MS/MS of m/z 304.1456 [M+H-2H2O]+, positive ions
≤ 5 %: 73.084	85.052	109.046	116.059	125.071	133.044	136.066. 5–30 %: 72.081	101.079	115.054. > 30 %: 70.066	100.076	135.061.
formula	C19H21N3O3
fragments	100.076 C5H10NO+; 72.081 C4H10N+; 70.066 C4H8N+
groups	amide; benzene ring; pyridine; piperidine
smiles	CC(=O)N1CCC(C(=O)Nc2cnccc2Oc2ccccc2)CC1
instrument	Bruker timsTOF Pro 2
collision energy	40 eV
ccs	170.4
